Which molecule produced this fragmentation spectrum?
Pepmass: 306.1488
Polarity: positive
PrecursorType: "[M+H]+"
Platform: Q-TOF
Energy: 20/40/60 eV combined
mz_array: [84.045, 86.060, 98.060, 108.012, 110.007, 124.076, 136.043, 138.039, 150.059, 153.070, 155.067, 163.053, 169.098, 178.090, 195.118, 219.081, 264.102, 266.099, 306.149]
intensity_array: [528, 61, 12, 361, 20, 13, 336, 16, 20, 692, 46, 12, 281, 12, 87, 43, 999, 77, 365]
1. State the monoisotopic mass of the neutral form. 305.1409
2. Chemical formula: C12H23N3O4S
3. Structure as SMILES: C(CCN(C(C)C)S(C)(=O)=O)NC(=O)C1CCC(=O)N1
